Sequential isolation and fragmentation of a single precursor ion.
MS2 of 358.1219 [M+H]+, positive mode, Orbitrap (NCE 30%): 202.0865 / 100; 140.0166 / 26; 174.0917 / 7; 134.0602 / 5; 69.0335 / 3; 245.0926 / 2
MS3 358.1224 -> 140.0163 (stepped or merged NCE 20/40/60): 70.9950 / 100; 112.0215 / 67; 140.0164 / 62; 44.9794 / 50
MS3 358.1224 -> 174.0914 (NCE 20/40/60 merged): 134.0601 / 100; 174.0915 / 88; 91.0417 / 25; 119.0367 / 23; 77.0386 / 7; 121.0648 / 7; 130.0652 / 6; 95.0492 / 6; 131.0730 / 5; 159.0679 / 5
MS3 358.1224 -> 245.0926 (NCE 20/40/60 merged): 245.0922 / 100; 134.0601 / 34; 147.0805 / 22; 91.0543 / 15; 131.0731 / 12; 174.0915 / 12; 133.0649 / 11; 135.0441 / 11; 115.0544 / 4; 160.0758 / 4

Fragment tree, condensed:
C18H20N3O3S+ -(C12H14N2O2)-> C6H6NOS+
C18H20N3O3S+ -(C7H8N2O2S)-> C11H12NO+
C18H20N3O3S+ -(C5H7NS)-> C13H13N2O3+
{"formula": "C18H19N3O3S", "smiles": "COc1ccc(-c2nc(CCNC(=O)c3sc(C)nc3C)co2)cc1"}
